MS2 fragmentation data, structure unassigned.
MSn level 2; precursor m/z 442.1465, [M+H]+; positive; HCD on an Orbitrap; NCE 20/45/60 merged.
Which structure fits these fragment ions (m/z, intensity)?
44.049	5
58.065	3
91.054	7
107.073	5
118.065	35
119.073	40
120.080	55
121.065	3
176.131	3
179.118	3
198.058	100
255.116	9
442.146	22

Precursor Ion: C19H28N3O5S2+
Fragments: 198.058 C9H12NO2S+; 120.080 C8H10N+; 119.073 C8H9N+
Formula: C19H27N3O5S2
Rdbe: 8
Class: Benzenoids > Benzene and substituted derivatives > Sulfanilides
Name: Dofetilide
Smiles: CN(CCOc1ccc(NS(C)(=O)=O)cc1)CCc1ccc(NS(C)(=O)=O)cc1
